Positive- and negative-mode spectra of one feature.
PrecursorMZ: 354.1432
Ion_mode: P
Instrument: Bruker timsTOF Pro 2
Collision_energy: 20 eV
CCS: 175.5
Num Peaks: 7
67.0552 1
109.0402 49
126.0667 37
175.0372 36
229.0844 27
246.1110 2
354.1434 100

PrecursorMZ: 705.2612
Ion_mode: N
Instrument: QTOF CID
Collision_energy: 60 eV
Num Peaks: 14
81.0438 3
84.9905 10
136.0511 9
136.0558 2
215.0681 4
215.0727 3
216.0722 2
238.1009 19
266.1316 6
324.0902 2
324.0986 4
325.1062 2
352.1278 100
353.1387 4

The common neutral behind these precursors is 353.1359 from 354.1432 as [M+H]+; 353.1342 from 705.2612 as [2M-H]-.
{"formula": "C17H18F3N3O2", "fragments": "from the [M+H]+ precursor, 229.0844 C12H12F3O+, 175.0372 C8H6F3O+, 126.0667 C5H8N3O+", "smiles": "Cc1c[nH]nc1C(=O)NCC1(c2cccc(OC(F)(F)F)c2)CCC1"}
